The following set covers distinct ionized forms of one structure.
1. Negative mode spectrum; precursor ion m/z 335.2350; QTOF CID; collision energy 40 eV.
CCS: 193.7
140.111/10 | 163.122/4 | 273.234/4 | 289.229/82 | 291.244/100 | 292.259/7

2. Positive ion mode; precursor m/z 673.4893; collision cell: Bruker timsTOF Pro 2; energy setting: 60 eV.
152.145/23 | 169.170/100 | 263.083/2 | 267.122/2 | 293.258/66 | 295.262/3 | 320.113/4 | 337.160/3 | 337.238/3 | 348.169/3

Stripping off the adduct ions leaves 336.2423 from 335.2350 as [M-H]-; 336.2410 from 673.4893 as [2M+H]+.
Question: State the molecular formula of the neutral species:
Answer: C19H32N2O3
Question: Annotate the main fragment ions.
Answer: from the [M-H]- precursor, 291.244 C18H31N2O-; 289.229 C18H29N2O-; 273.234 C18H29N2-
Question: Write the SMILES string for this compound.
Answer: O=C(O)C1(C(=O)NCC2CCN(CC3CC3)CC2)CCCCCC1
